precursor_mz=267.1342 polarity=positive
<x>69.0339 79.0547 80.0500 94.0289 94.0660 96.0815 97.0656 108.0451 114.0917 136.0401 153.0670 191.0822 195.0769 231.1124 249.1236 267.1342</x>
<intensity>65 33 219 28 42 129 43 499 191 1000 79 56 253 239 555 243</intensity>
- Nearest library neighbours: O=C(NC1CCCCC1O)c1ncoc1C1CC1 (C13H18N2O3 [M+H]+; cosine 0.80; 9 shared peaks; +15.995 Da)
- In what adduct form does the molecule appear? [M+H]+
- Suggest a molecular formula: C13H18N2O4
- Major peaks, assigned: 249.1236 C13H17N2O3+, 231.1124 C13H15N2O2+, 195.0769 C9H11N2O3+, 136.0401 C7H6NO2+, 108.0451 C6H6NO+
- Groups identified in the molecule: amide, alcohol, pyrrolidine
- Structure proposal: c1(C2CC2)ocnc1C(=O)N1CC(O)CC1(C)CO
- Instrument: Bruker timsTOF Pro 2
- CE: 20/40/60 eV combined
- CCS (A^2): 159.7
